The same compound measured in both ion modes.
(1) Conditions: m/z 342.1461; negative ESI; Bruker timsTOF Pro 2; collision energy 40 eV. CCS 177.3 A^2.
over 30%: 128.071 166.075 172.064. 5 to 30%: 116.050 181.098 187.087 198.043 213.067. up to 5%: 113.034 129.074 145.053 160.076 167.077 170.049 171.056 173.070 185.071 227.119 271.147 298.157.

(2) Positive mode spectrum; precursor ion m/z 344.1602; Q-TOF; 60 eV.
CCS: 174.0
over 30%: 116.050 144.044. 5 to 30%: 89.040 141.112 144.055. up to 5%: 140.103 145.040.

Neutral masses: 343.1534 from 342.1461 as [M-H]-; 343.1529 from 344.1602 as [M+H]+.
- Predicted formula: C18H21N3O4
- Exercise: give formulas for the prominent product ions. from the [M-H]- precursor, 213.067 C12H9N2O2-; 187.087 C11H11N2O-; 172.064 C10H8N2O-; 166.075 C8H10N2O2-; 128.071 C6H10NO2-
- What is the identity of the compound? 1-(2-{1-[3-(cyanomethyl)phenyl]-N-methylformamido}acetyl)piperidine-3-carboxylic acid
- Report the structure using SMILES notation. CN(CC(=O)N1CCCC(C(=O)O)C1)C(=O)c1cccc(CC#N)c1
